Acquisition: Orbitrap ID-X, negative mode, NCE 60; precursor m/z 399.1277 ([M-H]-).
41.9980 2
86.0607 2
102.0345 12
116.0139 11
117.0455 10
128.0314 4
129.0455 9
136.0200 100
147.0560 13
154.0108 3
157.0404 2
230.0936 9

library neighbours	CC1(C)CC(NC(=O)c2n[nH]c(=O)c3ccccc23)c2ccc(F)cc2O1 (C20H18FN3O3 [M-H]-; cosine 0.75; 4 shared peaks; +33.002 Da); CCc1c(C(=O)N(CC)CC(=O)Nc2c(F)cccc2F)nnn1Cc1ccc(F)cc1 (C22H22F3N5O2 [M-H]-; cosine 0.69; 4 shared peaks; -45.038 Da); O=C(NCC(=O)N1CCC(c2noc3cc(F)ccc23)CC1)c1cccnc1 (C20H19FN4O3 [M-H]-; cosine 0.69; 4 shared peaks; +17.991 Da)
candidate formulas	C20H18F2N4O3 (+0.7 ppm), C16H23F3O8 (+1.2 ppm), C13H24ClF2N6O2P (-1.3 ppm), C18H23F2N2O4P (-3.4 ppm), C19H23ClF2N2O3 (-3.9 ppm); 79 CHNOPSFCl formulas within 5 ppm
formula	C20H18F2N4O3
precursor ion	C20H17F2N4O3-
fragments	230.0936 C12H12N3O2-; 147.0560 C8H7N2O-; 136.0200 C7H3FNO-; 129.0455 C8H5N2-; 128.0314 C6H4F2N-; 117.0455 C7H5N2-; 116.0139 C7H2NO-; 102.0345 C7H4N-
groups	amide, benzene ring, morpholine, pyrazole, aryl fluoride
name	N-(2,4-DIFLUOROPHENYL)-2-[3-(MORPHOLINE-4-CARBONYL)-1H-INDAZOL-1-YL]ACETAMIDE
smiles	O=C(Cn1nc(C(=O)N2CCOCC2)c2ccccc21)Nc1ccc(F)cc1F
